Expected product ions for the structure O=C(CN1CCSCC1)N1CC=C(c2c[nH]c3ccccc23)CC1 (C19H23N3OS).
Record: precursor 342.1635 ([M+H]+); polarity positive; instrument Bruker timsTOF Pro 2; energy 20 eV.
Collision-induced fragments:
ABUNDANT [over 30%] | 182.097 [C13H12N+], 342.164 [C19H24N3OS+]
LESS ABUNDANT [5 to 30%] | 116.053 [C5H10NS+], 161.075 [C6H13N2OS+]
LOW ABUNDANCE [up to 5%] | 173.075 [C7H13N2OS+]
